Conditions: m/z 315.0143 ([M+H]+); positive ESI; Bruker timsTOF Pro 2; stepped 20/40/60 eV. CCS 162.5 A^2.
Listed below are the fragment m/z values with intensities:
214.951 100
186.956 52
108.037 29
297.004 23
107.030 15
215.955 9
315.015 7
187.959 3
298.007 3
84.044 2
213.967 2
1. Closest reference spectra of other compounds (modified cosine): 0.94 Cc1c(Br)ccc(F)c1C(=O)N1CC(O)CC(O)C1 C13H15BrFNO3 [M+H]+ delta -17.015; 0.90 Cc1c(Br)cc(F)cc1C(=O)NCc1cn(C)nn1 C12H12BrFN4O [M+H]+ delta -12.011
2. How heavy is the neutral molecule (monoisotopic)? 314.0066
3. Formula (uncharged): C12H12BrFN2O2
4. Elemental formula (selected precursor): C12H13BrFN2O2+
5. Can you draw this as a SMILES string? Cc1c(Br)cc(F)cc1C(=O)NC1CCNC1=O
